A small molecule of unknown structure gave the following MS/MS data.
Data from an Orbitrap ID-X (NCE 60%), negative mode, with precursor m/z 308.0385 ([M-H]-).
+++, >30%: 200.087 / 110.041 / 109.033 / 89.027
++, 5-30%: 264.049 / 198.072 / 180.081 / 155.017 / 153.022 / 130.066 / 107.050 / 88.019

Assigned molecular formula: C14H12FNO4S
Structure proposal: Cc1cccc(S(=O)(=O)Nc2ccc(C(=O)O)c(F)c2)c1
